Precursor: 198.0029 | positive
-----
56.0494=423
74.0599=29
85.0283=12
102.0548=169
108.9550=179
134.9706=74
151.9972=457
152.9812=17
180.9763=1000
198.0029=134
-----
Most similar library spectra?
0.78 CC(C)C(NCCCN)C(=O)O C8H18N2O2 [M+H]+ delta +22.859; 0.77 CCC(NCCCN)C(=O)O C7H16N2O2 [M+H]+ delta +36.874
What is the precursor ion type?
[M+H]+
Determine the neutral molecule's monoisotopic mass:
196.9955
Give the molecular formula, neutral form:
C5H11NO2Se
Classification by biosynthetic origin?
Amino acids and Peptides / Small peptides / Aminoacids
What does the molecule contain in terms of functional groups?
carboxylic acid; primary amine
Top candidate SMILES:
C[Se]CCC(N)C(=O)O
Compound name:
L-selenomethionine
Literature-reported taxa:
Homo sapiens, Allium sativum
Instrument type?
Orbitrap ID-X
Which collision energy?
NCE 15%
